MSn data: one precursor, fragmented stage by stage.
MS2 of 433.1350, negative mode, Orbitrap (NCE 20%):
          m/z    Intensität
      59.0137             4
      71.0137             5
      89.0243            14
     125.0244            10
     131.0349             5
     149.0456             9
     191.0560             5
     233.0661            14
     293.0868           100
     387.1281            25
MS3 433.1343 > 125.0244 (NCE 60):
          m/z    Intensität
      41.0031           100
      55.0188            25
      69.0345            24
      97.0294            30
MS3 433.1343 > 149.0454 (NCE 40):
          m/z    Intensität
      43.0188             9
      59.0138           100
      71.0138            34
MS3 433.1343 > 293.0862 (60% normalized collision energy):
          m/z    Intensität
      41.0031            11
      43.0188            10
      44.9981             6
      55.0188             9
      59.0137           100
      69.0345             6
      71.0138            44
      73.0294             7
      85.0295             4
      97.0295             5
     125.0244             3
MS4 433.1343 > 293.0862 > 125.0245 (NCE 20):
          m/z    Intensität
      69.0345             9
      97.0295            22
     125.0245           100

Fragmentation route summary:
C18H25O12- -(C12H20O9)-> C6H5O3-
C18H25O12- -(C13H16O7)-> C5H9O5-
C18H25O12- -(C7H8O3)-> C11H17O9- -(C5H12O6)-> C6H5O3-
Question: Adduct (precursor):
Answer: [M+HCOO]-
Question: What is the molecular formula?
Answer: C17H24O10
Question: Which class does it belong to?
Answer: Carbohydrates and carbohydrate conjugates
Question: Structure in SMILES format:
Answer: OCC1(O)COC(OCC2OC(Oc3ccccc3)C(O)C(O)C2O)C1O
